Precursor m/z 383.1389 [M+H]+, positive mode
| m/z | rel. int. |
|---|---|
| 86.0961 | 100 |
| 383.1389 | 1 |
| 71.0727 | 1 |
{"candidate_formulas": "C11H25F2N2O8P (-0.1 ppm), C19H19ClN6O (+1.9 ppm), C11H20ClF5N6O (+2.3 ppm); 67 CHNOPSFCl formulas within 5 ppm", "formula": "C19H19ClN6O", "rdbe": "13", "smiles": "CC(CN(C)C)Oc1nc(Nc2cc3cccc(Cl)c3cn2)cnc1C#N", "instrument": "Orbitrap ID-X", "collision_energy": "NCE 15%"}
